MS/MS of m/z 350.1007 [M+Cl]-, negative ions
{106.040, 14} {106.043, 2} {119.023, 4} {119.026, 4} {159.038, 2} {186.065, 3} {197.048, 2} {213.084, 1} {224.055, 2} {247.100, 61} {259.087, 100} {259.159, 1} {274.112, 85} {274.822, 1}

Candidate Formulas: C10H26ClN5S2 (-1.6 ppm), C13H16F3N5O (+1.9 ppm), C12H26FNO3S2 (-8.0 ppm); 36 CHNOPSFCl formulas within 10 ppm
Formula: C13H16F3N5O
Fragments: 274.112 C13H13FN5O-, 259.087 C12H10FN5O-, 106.040 C5H4N3-
Smiles: Cc1cc(C(=O)NC(c2c(C)nn(C)c2C)C(F)(F)F)[nH]n1
Instrument: Bruker timsTOF Pro 2
Collision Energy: 40 eV
Ccs: 237.0
